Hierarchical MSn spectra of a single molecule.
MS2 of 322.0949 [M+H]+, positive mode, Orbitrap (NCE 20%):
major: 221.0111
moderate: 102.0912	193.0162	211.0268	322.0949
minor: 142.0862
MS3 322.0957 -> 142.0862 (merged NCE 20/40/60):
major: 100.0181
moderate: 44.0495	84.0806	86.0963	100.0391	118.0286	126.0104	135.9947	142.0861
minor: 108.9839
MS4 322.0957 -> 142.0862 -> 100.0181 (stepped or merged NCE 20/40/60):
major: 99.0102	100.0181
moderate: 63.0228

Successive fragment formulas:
C15H17ClN3O3+ -(C8H5ClN2O)-> C7H12NO2+ -(H10O2)-> C7H2N+
Question: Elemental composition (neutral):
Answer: C15H16ClN3O3
Question: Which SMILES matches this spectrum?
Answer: O=C(Cn1cnc2cc(Cl)ccc2c1=O)NCC1CCCO1
